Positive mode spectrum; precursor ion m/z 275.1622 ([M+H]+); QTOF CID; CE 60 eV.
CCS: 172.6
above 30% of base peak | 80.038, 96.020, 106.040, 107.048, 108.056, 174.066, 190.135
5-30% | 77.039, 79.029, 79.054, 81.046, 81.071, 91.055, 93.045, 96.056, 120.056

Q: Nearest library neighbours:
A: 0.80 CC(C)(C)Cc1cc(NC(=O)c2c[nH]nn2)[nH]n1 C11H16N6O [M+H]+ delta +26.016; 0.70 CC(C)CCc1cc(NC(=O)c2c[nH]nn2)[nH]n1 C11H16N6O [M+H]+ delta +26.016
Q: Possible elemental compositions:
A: C13H18N6O (+2.6 ppm), C11H23N4O2P (-3.4 ppm), C8H18F4N6 (+7.4 ppm); 15 CHNOPSFCl formulas within 10 ppm
Q: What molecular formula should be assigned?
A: C13H18N6O
Q: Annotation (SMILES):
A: O=C(Nc1cc(CC2CCCCC2)n[nH]1)c1c[nH]nn1
Q: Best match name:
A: N-[3-(cyclohexylmethyl)-1H-pyrazol-5-yl]-1H-1,2,3-triazole-4-carboxamide
